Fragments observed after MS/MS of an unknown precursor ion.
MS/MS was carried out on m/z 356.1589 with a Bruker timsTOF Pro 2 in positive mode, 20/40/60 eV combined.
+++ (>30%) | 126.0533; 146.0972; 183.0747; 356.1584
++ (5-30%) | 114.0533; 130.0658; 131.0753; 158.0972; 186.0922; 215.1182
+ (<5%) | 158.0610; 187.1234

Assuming [M+H]+, what neutral mass results? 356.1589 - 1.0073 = 355.1516 Da.
Formula: C17H20F3N3O2, +2.4 ppm, RDBE 8 (one of 59 candidates at 10 ppm).
What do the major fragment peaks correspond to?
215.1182 C13H15N2O+, loss of C4H6F3NO
187.1234 C12H15N2+, loss of C5H6F3NO2
183.0747 C6H10F3N2O+, loss of C11H11NO
126.0533 C4H7F3N+, loss of C13H14N2O2
114.0533 C3H7F3N+, loss of C14H14N2O2
Interpreted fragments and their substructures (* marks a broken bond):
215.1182 *CN1CC(=O)Nc2cccc3c2C1CCC3
183.0747 *CN(*)CC(=O)N(C)CC(F)(F)F
114.0533 *N(C)CC(F)(F)F
The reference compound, CN(CC(F)(F)F)C(=O)CN1CC(=O)Nc2cccc3c2C1CCC3, has the formula C17H20F3N3O2.
